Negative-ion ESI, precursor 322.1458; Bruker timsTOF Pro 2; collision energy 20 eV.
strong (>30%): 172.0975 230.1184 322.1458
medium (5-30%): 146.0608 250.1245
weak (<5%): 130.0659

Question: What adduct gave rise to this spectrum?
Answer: [M-H]-
Question: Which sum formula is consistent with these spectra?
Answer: C17H22FNO4
Question: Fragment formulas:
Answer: 250.1245 C14H17FNO2-; 230.1184 C14H16NO2-; 172.0975 C8H14NO3-; 146.0608 C9H8NO-; 130.0659 C9H8N-
Question: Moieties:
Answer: carboxylic acid, amide, benzene ring, aryl fluoride
Question: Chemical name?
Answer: 3-[3-(2-fluorophenyl)-N-[(oxolan-2-yl)methyl]propanamido]propanoic acid
Question: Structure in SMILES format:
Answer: O=C(O)CCN(CC1CCCO1)C(=O)CCc1ccccc1F
